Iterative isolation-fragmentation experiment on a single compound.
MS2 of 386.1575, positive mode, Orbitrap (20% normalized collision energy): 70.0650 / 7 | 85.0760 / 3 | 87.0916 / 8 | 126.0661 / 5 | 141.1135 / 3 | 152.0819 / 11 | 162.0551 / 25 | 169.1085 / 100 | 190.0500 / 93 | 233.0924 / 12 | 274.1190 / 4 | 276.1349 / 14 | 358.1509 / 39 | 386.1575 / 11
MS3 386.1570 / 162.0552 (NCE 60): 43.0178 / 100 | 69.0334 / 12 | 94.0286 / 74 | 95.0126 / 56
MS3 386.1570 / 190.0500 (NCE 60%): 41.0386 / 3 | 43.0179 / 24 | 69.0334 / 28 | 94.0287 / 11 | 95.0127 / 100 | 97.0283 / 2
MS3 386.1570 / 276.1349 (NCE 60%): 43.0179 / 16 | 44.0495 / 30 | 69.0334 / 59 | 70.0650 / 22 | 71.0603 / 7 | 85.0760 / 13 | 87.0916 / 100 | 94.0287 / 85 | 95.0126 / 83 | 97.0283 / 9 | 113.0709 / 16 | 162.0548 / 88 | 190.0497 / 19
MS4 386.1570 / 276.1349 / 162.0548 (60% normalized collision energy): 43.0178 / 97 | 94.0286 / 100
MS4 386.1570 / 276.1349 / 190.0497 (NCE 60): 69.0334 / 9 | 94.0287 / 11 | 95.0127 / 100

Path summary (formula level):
C17H20N7O4+, minus C8H12N6O2 gives C9H8NO2+
C17H20N7O4+, minus C7H12N6O gives C10H8NO3+
C17H20N7O4+, minus C3H2N4O gives C14H18N3O3+, minus C5H10N2O gives C9H8NO2+
C17H20N7O4+, minus C3H2N4O gives C14H18N3O3+, minus C4H10N2 gives C10H8NO3+
Ionized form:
[M+H]+
Based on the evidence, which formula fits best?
C17H19N7O4
Deduced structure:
Cc1oc(-c2ccco2)nc1CC(=O)N1CCN(C(=O)Cn2cnnn2)CC1
